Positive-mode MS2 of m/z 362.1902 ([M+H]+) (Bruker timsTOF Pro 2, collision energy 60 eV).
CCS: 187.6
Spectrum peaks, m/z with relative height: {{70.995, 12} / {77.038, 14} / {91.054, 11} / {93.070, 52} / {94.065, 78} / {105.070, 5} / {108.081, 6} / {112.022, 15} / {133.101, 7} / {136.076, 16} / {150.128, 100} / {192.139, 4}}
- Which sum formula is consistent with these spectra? C19H27N3O2S
- Which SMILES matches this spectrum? CC(=O)NC12CC3CC(C1)CC(C(=O)N(C)Cc1csc(C)n1)(C3)C2
